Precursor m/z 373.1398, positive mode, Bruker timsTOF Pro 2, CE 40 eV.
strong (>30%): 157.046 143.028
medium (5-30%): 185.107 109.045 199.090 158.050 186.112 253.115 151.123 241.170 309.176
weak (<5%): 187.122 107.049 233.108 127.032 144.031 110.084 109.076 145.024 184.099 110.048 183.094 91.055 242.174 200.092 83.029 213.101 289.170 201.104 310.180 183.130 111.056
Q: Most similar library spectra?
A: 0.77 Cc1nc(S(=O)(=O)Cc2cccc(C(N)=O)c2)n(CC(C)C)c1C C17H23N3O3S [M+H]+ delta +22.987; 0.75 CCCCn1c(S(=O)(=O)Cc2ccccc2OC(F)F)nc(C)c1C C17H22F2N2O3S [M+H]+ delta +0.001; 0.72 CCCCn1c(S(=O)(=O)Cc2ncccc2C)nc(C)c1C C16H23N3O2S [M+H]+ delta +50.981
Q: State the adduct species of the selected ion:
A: [M+H]+
Q: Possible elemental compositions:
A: C14H23F3N2O4S (-1.4 ppm), C17H22F2N2O3S (+1.6 ppm), C9H21ClF4N6O3 (+6.8 ppm); 112 CHNOPSFCl formulas within 10 ppm
Q: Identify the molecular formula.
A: C17H22F2N2O3S
Q: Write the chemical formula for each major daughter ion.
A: 199.090 C9H15N2OS+, 157.046 C8H7F2O+, 151.123 C9H15N2+, 143.028 C5H7N2OS+, 109.045 C7H6F+
Q: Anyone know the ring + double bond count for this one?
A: 7
Q: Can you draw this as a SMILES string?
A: CCCCn1c(S(=O)(=O)Cc2cccc(OC(F)F)c2)nc(C)c1C
